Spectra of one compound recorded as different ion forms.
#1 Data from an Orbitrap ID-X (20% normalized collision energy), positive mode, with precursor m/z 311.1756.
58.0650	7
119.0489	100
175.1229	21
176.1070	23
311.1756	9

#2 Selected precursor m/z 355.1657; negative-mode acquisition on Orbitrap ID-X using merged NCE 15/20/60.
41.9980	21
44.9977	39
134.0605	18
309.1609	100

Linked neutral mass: 310.1683 from 311.1756 as [M+H]+, 310.1675 from 355.1657 as [M+HCOO]-
{"formula": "C19H22N2O2", "fragments": "from the [M+HCOO]- precursor, 309.1609 C19H21N2O2-, 134.0605 C8H8NO-, 41.9980 CNO-", "smiles": "Cc1ccccc1C(=O)NCC(C)NC(=O)c1ccccc1C"}
